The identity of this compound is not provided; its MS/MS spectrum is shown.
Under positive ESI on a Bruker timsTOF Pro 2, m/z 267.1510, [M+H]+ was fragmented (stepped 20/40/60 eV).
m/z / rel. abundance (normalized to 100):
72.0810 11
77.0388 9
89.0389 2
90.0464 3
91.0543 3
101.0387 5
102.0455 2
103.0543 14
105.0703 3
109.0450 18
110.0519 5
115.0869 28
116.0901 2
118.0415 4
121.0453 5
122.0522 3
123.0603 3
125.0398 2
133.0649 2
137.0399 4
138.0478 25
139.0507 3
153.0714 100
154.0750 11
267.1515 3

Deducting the [M+H]+ adduct from the precursor gives 267.1510 - 1.0073 = 266.1437 Da.
12 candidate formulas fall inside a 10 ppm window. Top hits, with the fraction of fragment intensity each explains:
C14H19FN2O2 +2.5 ppm, 97%
C9H20ClFN6 +5.7 ppm, 58%
C17H18N2O +6.8 ppm, 81%
C7H16F2N8O +8.3 ppm, 81%
No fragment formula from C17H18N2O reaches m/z 109.0450, yet C14H19FN2O2 explains it as C7H6F+.
C14H19FN2O2 accounts for the largest share of fragment intensity and is selected (+2.5 ppm, RDBE 6).
How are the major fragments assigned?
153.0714 C9H10FO+, loss of C5H10N2O
138.0478 C8H7FO+, loss of C6H13N2O
115.0869 C5H11N2O+, loss of C9H9FO
109.0450 C7H6F+, loss of C7H14N2O2; fluorobenzyl
103.0543 C8H7+, loss of C6H13FN2O2
77.0388 C6H5+, loss of C8H15FN2O2; phenyl
72.0810 C4H10N+, loss of C10H10FNO2
Structure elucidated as C=C(C)CNC(=O)NC(C)c1ccc(OC)c(F)c1; its formula is C14H19FN2O2.
